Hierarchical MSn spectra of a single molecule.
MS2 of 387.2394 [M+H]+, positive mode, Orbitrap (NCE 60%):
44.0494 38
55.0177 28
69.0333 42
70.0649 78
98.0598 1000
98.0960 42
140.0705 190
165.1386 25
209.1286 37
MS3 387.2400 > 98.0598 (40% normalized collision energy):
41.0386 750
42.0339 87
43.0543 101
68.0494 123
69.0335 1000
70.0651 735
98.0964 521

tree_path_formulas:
C21H31N4O3+ -(C16H23N3O2)-> C5H8NO+
Which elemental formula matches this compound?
C21H30N4O3
Write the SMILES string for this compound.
CN(CC1CCN(C(=O)Nc2ccccc2)CC1)C(=O)CCN1CCCC1=O
